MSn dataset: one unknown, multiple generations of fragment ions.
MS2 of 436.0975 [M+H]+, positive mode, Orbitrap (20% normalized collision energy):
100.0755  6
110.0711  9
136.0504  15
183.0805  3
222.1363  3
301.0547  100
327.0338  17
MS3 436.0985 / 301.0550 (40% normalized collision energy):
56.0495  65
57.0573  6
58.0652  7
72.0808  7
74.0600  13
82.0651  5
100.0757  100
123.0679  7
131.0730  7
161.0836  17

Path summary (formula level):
C18H23BrN5O3+, minus C6H5N3O gives C12H18BrN2O2+
FORMULA	C18H22BrN5O3
SMILES	Cc1cnc(NC(=O)Nc2cc(Br)c(C)cc2OCC2CNCCO2)cn1
NAME	Rabusertib
